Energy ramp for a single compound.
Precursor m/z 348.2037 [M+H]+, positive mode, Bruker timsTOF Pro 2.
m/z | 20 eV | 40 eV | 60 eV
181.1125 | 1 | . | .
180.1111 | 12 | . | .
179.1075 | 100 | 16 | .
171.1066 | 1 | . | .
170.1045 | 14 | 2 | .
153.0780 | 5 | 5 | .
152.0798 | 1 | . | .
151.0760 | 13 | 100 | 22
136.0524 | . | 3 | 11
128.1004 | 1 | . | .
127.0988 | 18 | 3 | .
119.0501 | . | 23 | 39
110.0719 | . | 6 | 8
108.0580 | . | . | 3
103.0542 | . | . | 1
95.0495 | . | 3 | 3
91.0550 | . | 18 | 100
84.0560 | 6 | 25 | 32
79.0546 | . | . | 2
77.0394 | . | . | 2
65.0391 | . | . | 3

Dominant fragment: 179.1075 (C11H15O2+) at low energy, 91.0550 (C7H7+) at high energy.
1. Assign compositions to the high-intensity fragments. 179.1075 C11H15O2+, 170.1045 C6H12N5O+, 151.0760 C9H11O2+, 136.0524 C6H6N3O+, 127.0988 C5H11N4+, 119.0501 C8H7O+, 91.0550 C7H7+, 84.0560 C3H6N3+
2. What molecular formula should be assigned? C17H25N5O3
3. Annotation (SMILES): CCOc1ccc(C(C)NC(=O)NC(C)c2nncn2C)cc1OC
